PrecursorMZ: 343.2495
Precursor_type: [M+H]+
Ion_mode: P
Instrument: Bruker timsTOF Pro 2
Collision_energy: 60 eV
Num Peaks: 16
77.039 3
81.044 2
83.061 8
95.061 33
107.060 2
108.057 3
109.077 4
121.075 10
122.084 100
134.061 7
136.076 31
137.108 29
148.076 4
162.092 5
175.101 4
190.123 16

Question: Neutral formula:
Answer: C20H30N4O
Question: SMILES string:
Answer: c1ccc(OC)cc1N1CCC(NCc2c[nH]nc2C(C)(C)C)CC1
